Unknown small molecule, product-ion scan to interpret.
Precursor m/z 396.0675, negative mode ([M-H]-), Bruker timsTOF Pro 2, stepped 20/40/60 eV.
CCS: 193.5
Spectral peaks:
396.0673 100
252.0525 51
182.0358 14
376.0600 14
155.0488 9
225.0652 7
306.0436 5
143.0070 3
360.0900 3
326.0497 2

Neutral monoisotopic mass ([M-H]-): 396.0675 + 1.0073 = 397.0748 Da
Formula: C19H13ClFN5O2, +1.5 ppm, RDBE 15 (one of 192 candidates at 10 ppm).
Major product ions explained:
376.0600 C19H11ClN5O2-, loss of hydrogen fluoride (FH)
252.0525 C12H6N5O2-, loss of C7H6ClF
143.0070 C7H5ClF-, loss of C12H7N5O2
Substructures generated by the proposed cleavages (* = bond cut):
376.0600 *c1cccc(Cl)c1CC(=O)Nc1ccc(-n2ncc3c(=O)[nH]cnc32)cc1
252.0525 *C(=O)Nc1ccc(-n2ncc3c(=O)[nH]cnc32)cc1
143.0070 *Cc1c(F)cccc1Cl
Output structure O=C(Cc1c(F)cccc1Cl)Nc1ccc(-n2ncc3c(=O)[nH]cnc32)cc1, formula C19H13ClFN5O2.
